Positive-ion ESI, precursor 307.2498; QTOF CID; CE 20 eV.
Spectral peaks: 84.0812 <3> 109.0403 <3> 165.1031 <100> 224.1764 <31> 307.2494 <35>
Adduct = [M+H]+
Neutral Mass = 306.2420
Precursor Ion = C17H31N4O+
Fragments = 224.1764 C12H22N3O+; 165.1031 C9H13N2O+; 109.0403 C5H5N2O+
Diagnostic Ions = 84.0812 = tetrahydropyridinium (piperidine type)
Formula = C17H30N4O
Rdbe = 5
Groups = amide; secondary amine; piperidine; pyrazole
Smiles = CCCN(C(=O)c1cnn(CC(C)C)c1C)C1CCNCC1
